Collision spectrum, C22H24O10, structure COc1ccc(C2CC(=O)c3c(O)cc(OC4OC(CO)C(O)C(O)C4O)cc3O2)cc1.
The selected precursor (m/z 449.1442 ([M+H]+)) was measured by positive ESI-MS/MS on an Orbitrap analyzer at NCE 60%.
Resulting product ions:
strong (>30%): 153.0182 161.0598
medium (5-30%): 133.0645 171.0284
